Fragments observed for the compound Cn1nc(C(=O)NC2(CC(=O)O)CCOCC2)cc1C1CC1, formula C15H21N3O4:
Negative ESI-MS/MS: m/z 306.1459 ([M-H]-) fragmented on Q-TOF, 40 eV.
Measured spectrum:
strong (>30%): 121.077 [C7H9N2-] 164.083 [C8H10N3O-] 216.114 [C12H14N3O-]
medium (5-30%): 111.044 [C6H7O2-]
weak (<5%): 141.059
CCS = 180.4
